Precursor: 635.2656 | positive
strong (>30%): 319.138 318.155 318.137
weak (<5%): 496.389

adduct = [2M+H]+
neutral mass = 317.1295
formula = C17H20ClN3O
fragments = 318.137 C17H21ClN3O+
rdbe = 9
instrument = Bruker timsTOF Pro 2
collision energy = 20 eV
ccs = 243.1
